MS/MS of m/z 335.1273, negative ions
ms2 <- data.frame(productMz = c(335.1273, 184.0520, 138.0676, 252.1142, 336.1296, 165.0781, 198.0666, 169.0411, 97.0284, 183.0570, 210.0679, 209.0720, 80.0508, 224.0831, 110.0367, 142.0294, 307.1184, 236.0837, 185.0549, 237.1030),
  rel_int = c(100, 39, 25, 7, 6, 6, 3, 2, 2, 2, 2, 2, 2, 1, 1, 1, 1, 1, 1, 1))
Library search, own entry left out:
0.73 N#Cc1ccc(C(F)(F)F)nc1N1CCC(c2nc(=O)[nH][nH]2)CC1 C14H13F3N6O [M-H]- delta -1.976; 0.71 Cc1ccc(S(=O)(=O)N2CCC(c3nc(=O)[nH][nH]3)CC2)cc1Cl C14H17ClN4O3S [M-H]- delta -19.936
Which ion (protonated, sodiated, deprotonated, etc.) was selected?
[M-H]-
Formula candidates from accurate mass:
C17H16N6O2 (+3.3 ppm), C22H18F2O (+6.0 ppm), C8H22ClFN6O5 (+6.4 ppm), C12H24F4N2S2 (+8.5 ppm), C11H21ClN6O4 (+9.8 ppm); 65 CHNOPSFCl formulas within 10 ppm
Neutral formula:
C17H16N6O2
Annotated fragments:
252.1142 C15H14N3O-; 184.0520 C10H6N3O-; 165.0781 C7H9N4O-; 138.0676 C6H8N3O-
Please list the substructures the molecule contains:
benzene ring; piperidine; furan; pyrimidine
SMILES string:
c1ccc2oc3c(N4CCCC(c5nc(=O)[nH][nH]5)C4)ncnc3c2c1
Instrument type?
Bruker timsTOF Pro 2
Energy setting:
40 eV
Collision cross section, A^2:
185.8
